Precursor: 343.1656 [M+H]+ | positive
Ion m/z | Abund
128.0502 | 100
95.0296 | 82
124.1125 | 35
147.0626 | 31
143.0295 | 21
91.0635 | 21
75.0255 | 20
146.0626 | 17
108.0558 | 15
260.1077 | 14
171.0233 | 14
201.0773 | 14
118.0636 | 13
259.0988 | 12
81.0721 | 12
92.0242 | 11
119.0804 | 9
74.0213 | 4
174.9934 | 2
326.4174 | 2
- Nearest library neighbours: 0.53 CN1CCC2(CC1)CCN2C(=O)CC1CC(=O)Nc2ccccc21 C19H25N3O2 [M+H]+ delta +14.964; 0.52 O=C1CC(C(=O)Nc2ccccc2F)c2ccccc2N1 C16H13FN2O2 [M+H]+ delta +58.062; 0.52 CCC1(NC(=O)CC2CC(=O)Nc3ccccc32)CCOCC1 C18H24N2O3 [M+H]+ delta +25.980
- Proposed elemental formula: C19H22N2O4
- Can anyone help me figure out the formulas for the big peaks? 201.0773 C12H11NO2+; 128.0502 C9H6N+; 124.1125 C8H14N+; 118.0636 C8H8N+; 108.0558 C7H8O+
- Anyone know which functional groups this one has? carboxylic acid; amide; lactam; benzene ring; pyrrolidine
- Structural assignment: O=C1CC(C(=O)N2C(C(=O)O)CC3CCCCC32)c2ccccc2N1
- Which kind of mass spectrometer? Bruker timsTOF Pro 2
- CE: 60 eV
- Collision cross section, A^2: 180.4
